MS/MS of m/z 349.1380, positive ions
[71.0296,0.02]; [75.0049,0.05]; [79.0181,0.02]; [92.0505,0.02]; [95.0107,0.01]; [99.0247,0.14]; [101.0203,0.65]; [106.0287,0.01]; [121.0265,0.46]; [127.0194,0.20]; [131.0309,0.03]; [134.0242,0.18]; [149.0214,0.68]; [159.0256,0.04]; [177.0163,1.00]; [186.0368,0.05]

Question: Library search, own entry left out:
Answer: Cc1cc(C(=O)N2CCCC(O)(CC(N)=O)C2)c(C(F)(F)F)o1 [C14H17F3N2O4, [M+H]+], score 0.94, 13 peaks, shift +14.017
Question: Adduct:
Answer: [M+H]+
Question: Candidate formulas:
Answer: C19H25O2PS (-1.6 ppm), C15H19F3N2O4 (+3.0 ppm), C12H23F3N2O4S (-6.7 ppm), C16H20F4N2S (+6.9 ppm), C14H21FN2O7 (-7.3 ppm); 85 CHNOPSFCl formulas within 10 ppm
Question: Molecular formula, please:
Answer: C15H19F3N2O4
Question: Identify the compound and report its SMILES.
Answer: Cc1cc(C(=O)N2CCCC(OC(=O)N(C)C)C2)c(C(F)(F)F)o1
Question: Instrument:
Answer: Bruker timsTOF Pro 2
Question: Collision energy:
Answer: 60 eV
Question: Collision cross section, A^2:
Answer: 170.1
